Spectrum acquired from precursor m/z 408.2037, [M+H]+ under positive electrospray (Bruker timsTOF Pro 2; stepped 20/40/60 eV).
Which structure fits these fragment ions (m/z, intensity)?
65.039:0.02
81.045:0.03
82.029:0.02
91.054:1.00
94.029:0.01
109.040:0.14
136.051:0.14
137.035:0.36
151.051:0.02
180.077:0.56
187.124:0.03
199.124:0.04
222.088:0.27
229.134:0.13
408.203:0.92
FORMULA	C22H25N5O3
SMILES	c1(C(=O)N2CCOCC2c2c(C)nn(Cc3ccccc3)c2C)ccc(OC)nn1
